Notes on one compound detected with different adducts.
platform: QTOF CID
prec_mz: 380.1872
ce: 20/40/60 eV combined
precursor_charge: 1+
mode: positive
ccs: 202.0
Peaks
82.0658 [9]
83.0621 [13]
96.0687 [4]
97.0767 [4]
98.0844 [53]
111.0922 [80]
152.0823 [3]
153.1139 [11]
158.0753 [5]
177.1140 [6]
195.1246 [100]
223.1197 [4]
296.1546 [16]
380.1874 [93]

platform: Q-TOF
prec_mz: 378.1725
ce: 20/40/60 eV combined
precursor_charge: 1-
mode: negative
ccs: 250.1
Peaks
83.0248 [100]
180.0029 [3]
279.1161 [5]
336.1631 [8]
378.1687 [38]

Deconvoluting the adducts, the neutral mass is 379.1799 from 380.1872 as [M+H]+; 379.1798 from 378.1725 as [M-H]-.
{"formula": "C16H25N7O2S", "fragments": "from the [M-H]- precursor, 336.1631 C14H22N7OS-, 83.0248 C3H3N2O-", "smiles": "c1(C)nc(CN2CCN(CC(=O)Nc3nnc(C(C)(C)C)s3)CC2)no1", "name": "N-(5-tert-butyl-1,3,4-thiadiazol-2-yl)-2-{4-[(5-methyl-1,2,4-oxadiazol-3-yl)methyl]piperazin-1-yl}acetamide"}
